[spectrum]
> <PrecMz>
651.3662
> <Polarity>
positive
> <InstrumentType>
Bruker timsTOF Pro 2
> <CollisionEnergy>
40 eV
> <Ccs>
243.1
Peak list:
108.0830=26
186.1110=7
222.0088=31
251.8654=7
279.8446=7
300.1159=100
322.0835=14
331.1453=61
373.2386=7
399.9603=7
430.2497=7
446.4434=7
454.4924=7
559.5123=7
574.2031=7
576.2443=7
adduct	[2M+H]+
formula	C19H23N3O2
smiles	CCn1ccc(CN(C)C(=O)CC2CC(=O)Nc3ccccc32)c1
